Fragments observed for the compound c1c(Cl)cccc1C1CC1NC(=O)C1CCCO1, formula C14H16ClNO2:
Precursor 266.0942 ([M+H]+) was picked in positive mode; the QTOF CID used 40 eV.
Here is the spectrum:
71.050   69 [C4H7O+]
89.039   3 [C7H5+]
91.055   2 [C7H7+]
115.055   85 [C9H7+]
116.062   100 [C9H8+]
117.058   4 [C8H7N+]
125.016   77 [C7H6Cl+]
132.082   5 [C9H10N+]
133.089   7 [C9H11N+]
149.016   3 [C9H6Cl+]
151.031   44 [C9H8Cl+]
153.034   3 [C11H5O+]
168.057   42 [C9H11ClN+]
Ion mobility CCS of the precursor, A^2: 228.9
